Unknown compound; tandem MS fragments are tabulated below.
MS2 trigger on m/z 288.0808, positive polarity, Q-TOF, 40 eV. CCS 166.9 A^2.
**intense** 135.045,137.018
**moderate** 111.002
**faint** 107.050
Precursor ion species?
[M+H]+
What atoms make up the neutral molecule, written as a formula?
C14H13N3O2S
Proposed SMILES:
Cc1ccc(C(=O)NCc2cn3ccsc3n2)c(O)c1
